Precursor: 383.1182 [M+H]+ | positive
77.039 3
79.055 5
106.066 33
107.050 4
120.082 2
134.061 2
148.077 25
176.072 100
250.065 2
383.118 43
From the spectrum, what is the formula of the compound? C19H18N4O3S. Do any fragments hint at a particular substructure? 77.039 = phenyl. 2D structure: COc1ccc(-c2nsc(NC(=O)c3cc(NC(C)=O)ccc3C)n2)cc1. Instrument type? Bruker timsTOF Pro 2. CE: stepped 20/40/60 eV. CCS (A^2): 195.0.
